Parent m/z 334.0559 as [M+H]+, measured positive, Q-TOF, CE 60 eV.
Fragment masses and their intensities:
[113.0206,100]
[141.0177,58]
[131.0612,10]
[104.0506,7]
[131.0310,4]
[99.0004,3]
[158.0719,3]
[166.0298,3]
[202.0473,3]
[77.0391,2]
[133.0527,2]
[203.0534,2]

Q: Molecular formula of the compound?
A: C16H10ClF2N3O
Q: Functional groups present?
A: amide, benzene ring, pyrazole, aryl fluoride, aryl chloride
Q: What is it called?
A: N-[4-chloro-2-(1H-pyrazol-1-yl)phenyl]-3,5-difluorobenzamide
Q: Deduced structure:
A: O=C(Nc1ccc(Cl)cc1-n1cccn1)c1cc(F)cc(F)c1
